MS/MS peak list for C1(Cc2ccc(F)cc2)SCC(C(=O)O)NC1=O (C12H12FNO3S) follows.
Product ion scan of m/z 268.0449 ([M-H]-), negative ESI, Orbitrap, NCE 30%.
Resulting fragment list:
strong (>30%): 190.067
medium (5-30%): 115.009 224.054
weak (<5%): 41.998 121.045 135.061 163.056
